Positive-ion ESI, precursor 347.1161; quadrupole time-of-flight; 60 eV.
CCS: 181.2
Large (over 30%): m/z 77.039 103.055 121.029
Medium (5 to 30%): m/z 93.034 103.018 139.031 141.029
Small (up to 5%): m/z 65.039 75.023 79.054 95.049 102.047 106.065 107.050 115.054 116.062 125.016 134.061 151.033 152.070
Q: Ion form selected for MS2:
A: [M+H]+
Q: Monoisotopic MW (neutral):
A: 346.1084
Q: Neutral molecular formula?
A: C18H19ClN2O3
Q: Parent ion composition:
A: C18H20ClN2O3+
Q: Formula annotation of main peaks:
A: 121.029 C7H5O2+; 103.055 C8H7+; 77.039 C6H5+
Q: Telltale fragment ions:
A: 77.039 = phenyl
Q: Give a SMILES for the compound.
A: c1(OCC(=O)NC(C)c2ccccc2Cl)ccc(C(=O)NC)cc1
